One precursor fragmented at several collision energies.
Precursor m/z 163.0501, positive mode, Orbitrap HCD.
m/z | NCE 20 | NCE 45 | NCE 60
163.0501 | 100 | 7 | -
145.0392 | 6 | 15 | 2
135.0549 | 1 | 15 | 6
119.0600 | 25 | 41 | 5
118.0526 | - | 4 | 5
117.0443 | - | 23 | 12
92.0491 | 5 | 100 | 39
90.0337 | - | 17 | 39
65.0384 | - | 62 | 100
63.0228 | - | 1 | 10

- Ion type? [M+H]+
- Formula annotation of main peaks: 145.0392 C8H5N2O+, 135.0549 C7H7N2O+, 119.0600 C7H7N2+, 117.0443 C7H5N2+
- Identify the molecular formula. C8H6N2O2
- Structure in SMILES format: O=C(O)c1cccc2[nH]ncc12
- What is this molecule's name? 1H-Indazole-4-carboxylic Acid
